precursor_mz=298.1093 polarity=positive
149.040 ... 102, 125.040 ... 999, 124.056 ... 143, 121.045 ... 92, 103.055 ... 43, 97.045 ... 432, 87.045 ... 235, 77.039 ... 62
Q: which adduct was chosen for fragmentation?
[M+H]+
Assigned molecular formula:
C14H16FNO5
Which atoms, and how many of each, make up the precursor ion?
C14H17FNO5+
Interpreted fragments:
149.040 C9H6FO+; 124.056 C7H7FN+; 121.045 C8H6F+; 97.045 C6H6F+; 87.045 C4H7O2+
Identify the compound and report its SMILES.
O=C(O)CC(NC(=O)C1COCCO1)c1ccc(F)cc1
MS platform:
Bruker timsTOF Pro 2
Collision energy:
40 eV
CCS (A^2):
166.3
